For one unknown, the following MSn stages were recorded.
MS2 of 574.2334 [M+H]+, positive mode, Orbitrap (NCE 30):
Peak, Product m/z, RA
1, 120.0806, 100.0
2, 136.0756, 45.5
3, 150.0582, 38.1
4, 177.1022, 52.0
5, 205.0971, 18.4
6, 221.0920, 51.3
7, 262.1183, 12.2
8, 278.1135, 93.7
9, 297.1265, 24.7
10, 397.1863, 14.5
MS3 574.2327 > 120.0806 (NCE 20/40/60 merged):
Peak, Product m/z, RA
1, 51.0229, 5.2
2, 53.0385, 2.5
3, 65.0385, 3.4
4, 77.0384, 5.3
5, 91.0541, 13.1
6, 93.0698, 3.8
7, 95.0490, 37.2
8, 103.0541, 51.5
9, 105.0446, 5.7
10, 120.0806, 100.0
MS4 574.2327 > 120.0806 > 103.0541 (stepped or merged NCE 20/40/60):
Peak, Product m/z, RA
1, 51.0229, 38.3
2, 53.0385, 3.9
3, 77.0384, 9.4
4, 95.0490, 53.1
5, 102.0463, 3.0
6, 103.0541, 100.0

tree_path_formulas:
C27H36N5O7S+ -(C19H26N4O7S)-> C8H10N+ -(H3N)-> C8H7+
Molecular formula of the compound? C27H35N5O7S
Name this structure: MET-enkephalin
Proposed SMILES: CSCCC(NC(=O)C(Cc1ccccc1)NC(=O)CNC(=O)CNC(=O)C(N)Cc1ccc(O)cc1)C(=O)O
